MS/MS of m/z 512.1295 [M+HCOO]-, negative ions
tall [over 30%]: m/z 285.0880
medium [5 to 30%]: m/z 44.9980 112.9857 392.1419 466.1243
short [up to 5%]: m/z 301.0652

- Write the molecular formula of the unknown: C24H22FN3O4S
- Number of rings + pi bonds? 15
- Structural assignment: c12ccccc1oc1c(=O)n(CC3CCCO3)c(SCC(=O)NCc3ccc(F)cc3)nc12
- MS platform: Orbitrap ID-X
- CE: 20% (normalized)
